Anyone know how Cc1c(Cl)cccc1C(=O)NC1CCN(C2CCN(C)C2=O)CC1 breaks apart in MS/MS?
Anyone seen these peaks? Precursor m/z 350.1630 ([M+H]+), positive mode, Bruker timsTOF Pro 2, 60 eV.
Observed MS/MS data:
HIGH (over 30%): 125.016 153.011
MID (5 to 30%): 89.039 98.060 99.000 99.092 110.097 127.087
LOW (up to 5%): 82.065 99.068
Collision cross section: 184.7
